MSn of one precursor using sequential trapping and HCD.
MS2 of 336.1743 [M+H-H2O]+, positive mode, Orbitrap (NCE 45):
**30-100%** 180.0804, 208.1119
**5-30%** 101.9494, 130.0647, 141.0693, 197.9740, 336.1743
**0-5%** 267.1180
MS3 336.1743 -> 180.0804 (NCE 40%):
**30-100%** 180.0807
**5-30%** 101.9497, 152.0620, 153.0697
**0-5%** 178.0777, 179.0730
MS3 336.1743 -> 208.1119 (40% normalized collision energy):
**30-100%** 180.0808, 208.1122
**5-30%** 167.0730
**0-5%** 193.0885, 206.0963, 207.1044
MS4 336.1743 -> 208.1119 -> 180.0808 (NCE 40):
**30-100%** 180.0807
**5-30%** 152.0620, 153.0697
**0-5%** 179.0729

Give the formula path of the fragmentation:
C25H22N+ -(C12H12)-> C13H10N+
C25H22N+ -(C10H8)-> C15H14N+ -(C2H4)-> C13H10N+
{"formula": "C25H23NO", "smiles": "c1cc(C(O)(c2ccc3ccccc3c2)C2CCCN2)cc2ccccc12", "name": "(R)-DI-2-NAPHTHYLPROLINOL"}
